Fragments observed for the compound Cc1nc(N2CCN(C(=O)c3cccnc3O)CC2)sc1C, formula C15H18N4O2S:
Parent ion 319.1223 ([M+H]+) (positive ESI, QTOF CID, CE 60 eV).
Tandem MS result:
#质荷比	相对强度
122.024	1.000
94.029	0.976
155.064	0.643
129.049	0.135
87.027	0.134
128.054	0.105
198.107	0.104
66.034	0.092
